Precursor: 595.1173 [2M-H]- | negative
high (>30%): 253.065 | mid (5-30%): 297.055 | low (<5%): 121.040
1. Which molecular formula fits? C12H14N2O5S
2. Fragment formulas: 297.055 C12H13N2O5S-, 253.065 C11H13N2O3S-
3. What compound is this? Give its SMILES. O=C(O)c1cccc(C(=O)NC2CCCS(=O)(=O)C2)n1
4. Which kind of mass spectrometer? Bruker timsTOF Pro 2
5. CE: 40 eV
6. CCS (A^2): 237.1
